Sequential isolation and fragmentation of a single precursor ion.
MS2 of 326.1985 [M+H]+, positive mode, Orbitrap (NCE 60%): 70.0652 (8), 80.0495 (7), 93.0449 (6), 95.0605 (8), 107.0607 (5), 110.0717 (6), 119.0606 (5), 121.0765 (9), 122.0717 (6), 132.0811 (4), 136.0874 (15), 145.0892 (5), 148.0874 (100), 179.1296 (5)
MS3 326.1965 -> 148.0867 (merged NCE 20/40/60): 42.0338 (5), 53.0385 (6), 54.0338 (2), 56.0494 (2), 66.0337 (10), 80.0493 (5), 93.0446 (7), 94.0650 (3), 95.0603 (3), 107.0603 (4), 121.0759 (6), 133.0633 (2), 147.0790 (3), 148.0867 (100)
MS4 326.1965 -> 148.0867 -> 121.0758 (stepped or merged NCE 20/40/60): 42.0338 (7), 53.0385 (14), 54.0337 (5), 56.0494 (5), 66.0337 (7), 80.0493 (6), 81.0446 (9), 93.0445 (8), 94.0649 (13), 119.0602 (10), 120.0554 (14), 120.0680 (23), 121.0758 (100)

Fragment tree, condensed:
C18H24N5O+ -(C10H14N2O)-> C8H10N3+ -(CHN)-> C7H9N2+
Chemical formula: C18H23N5O
Structure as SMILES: Cc1cc(C)cc(NC(=O)N(C)C2CN(c3ccc(C)nn3)C2)c1
